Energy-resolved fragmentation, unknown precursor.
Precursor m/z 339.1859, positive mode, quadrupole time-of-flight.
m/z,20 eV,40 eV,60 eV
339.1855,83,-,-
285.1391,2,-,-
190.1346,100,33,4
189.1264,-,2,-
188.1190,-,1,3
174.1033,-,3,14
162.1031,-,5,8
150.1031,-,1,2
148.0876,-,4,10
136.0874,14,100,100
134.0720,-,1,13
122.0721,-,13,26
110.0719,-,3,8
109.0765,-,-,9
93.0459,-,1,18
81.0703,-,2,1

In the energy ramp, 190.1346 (C11H16N3+) starts as the base peak and 136.0874 (C7H10N3+) ends as it.
Question: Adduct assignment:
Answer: [M+H]+
Question: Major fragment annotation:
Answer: 190.1346 C11H16N3+; 174.1033 C10H12N3+; 136.0874 C7H10N3+; 134.0720 C7H8N3+; 122.0721 C6H8N3+; 93.0459 C5H5N2+
Question: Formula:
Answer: C16H26N4O2S
Question: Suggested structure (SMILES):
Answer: Cc1ccnc(N2CCCC(N(C3CCC3)S(C)(=O)=O)CC2)n1
